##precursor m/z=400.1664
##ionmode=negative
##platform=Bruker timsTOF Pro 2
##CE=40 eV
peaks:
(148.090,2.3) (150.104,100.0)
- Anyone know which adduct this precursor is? [M+HCOO]-
- Mass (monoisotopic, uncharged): 355.1678
- Possible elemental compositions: C15H25N5O3S (+1.1 ppm), C14H27ClFN3O4 (+2.2 ppm), C14H30ClN3O3S (-4.1 ppm); 45 CHNOPSFCl formulas within 10 ppm
- Proposed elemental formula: C15H25N5O3S
- Formula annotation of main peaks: 150.104 C8H12N3-
- Can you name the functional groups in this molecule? sulfonamide; urea; piperidine; pyrrolidine; imidazole
- SMILES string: C1CN(S(C)(=O)=O)CC1CNC(=O)N1CCC(c2ncc[nH]2)CC1
